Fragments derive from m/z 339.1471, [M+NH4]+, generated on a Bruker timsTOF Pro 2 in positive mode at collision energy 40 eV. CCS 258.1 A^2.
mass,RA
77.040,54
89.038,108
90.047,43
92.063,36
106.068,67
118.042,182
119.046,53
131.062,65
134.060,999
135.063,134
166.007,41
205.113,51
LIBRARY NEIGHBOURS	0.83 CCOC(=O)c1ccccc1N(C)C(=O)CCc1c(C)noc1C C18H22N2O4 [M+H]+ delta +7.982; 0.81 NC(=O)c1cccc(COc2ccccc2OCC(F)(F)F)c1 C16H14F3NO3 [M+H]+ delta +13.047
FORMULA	C15H19N3O3S
FRAGMENTS	134.060 C8H8NO+, 92.063 C7H8+, 90.047 C7H6+, 89.038 C7H5+, 77.040 C6H5+
GROUPS	amide, benzene ring
SMILES	CC(C)(C)c1noc(CS(=O)Cc2cccc(C(N)=O)c2)n1
NAME	3-{[(3-tert-butyl-1,2,4-oxadiazol-5-yl)methanesulfinyl]methyl}benzamide
